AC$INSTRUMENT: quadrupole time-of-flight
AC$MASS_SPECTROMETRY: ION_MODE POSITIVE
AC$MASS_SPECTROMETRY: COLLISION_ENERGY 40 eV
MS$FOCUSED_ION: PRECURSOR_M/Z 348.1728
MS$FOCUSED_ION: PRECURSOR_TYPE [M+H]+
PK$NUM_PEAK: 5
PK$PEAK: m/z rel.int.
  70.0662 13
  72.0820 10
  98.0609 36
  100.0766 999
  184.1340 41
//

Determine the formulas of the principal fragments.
184.1340 C10H18NO2+; 100.0766 C5H10NO+; 98.0609 C5H8NO+
Name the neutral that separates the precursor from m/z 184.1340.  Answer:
C8H5FN2O
Anything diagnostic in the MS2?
100.0766 = methylene-morpholinium
Neutral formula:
C18H22FN3O3
Calculate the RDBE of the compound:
9
Structure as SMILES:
OC1CCCC1C1COCCN1Cc1nc(-c2ccccc2F)no1
What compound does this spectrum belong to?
2-(4-{[3-(2-fluorophenyl)-1,2,4-oxadiazol-5-yl]methyl}morpholin-3-yl)cyclopentan-1-ol
